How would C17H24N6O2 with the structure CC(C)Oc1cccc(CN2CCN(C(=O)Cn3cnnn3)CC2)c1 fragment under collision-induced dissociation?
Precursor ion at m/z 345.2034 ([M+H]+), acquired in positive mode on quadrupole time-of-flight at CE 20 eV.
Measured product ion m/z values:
strong (>30%): 149.097 [C10H13O+]
medium (5-30%): 107.050 [C7H7O+] 189.067 231.113 [C13H15N2O2+] 275.151 317.198 345.204 [C17H25N6O2+]
weak (<5%): 233.166 [C14H21N2O+]
